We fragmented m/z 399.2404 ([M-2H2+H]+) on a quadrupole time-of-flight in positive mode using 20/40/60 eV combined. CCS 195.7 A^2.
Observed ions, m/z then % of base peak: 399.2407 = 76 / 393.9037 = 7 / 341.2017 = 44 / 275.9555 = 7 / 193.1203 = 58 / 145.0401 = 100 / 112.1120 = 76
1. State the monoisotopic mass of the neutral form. 402.2631
2. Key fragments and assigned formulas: 145.0401 C8H5N2O+; 112.1120 C7H14N+
3. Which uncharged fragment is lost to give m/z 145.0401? C14H26N2O2
4. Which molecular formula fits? C22H34N4O3
5. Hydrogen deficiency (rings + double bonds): 8
6. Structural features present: amide, tertiary amine, aniline nitrogen, benzene ring, piperidine, morpholine
7. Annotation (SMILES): c1(C(N)=O)ccccc1NCC(=O)N1CCC(CCN2CC(C)OC(C)C2)CC1
